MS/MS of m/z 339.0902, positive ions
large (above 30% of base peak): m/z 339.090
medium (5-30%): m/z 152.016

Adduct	[M+H]+
Candidate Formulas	C9H18N6O4S2 (-0.5 ppm), C17H14N4O2S (-2.4 ppm), C10H14N10S2 (-4.5 ppm); 49 CHNOPSFCl formulas within 5 ppm
Formula	C17H14N4O2S
Name	2-ETHYL-5-{5-[2-(METHYLSULFANYL)PYRIDIN-3-YL]-1,2,4-OXADIAZOL-3-YL}-1,3-BENZOXAZOLE
Smiles	CCc1nc2cc(-c3noc(-c4cccnc4SC)n3)ccc2o1
Instrument	Orbitrap ID-X
Collision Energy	20% (normalized)
